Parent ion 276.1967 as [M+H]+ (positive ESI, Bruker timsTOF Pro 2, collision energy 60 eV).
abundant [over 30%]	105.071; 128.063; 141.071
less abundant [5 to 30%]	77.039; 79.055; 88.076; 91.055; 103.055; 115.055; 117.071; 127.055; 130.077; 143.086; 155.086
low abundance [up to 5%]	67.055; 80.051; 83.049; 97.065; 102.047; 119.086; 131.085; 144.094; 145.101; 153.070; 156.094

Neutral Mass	275.1885
Candidate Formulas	C14H26FNO3 (-0.9 ppm), C17H25NO2 (+3.3 ppm), C12H26ClN5 (+6.4 ppm), C10H22FN7O (+8.9 ppm), C14H29NO2S (-9.0 ppm); 7 CHNOPSFCl formulas within 10 ppm
Formula	C17H25NO2
Fragments	141.071 C11H9+; 128.063 C10H8+; 127.055 C10H7+; 115.055 C9H7+; 105.071 C8H9+; 103.055 C8H7+; 79.055 C6H7+; 77.039 C6H5+
Smiles	Cc1ccccc1C1(CNC(=O)C(C)C)CCOCC1
